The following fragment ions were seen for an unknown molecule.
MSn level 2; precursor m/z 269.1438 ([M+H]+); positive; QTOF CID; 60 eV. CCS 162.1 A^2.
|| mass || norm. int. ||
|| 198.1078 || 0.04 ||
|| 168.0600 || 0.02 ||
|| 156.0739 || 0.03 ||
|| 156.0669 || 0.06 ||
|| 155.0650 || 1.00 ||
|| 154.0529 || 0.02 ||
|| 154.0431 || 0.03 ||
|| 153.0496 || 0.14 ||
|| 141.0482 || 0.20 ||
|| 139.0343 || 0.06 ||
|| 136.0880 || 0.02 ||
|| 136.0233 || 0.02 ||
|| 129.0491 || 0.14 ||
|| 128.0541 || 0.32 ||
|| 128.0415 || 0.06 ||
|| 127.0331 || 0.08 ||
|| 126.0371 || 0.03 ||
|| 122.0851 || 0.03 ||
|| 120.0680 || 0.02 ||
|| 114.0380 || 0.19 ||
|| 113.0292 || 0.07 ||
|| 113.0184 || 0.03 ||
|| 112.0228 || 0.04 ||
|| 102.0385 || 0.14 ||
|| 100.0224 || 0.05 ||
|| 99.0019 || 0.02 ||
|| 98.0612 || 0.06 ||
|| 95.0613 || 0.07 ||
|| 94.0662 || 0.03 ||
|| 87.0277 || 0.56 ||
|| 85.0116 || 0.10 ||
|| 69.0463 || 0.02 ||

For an [M+H]+ ion, the uncharged species has mass 269.1438 - 1.0073 = 268.1365 Da.
A 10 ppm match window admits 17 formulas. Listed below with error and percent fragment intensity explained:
C12H20N4OS +2.8 ppm, 97%
C10H22FN2O3P +4.9 ppm, 49%
C9H18F2N4O3 +6.8 ppm, 73%
C14H21ClN2O +8.5 ppm, 52%
C13H21N2O2P +9.2 ppm, 51%
Consensus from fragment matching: C12H20N4OS (+2.8 ppm error, RDBE 5).
Diagnostic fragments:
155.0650 C7H11N2S+, loss of C5H10N2O
153.0496 C7H9N2S+, loss of C5H12N2O
141.0482 C6H9N2S+, loss of C6H12N2O
139.0343 C6H7N2S+, loss of C6H14N2O
129.0491 C5H9N2S+, loss of C7H12N2O
127.0331 C5H7N2S+, loss of C7H14N2O
114.0380 C5H8NS+, loss of C7H13N3O
113.0292 C5H7NS+, loss of C7H14N3O
95.0613 C5H7N2+, loss of C7H14N2OS
Formula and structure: C12H20N4OS; Cc1nc(N2CCN(C(=O)C(C)N)CC2)sc1C
Note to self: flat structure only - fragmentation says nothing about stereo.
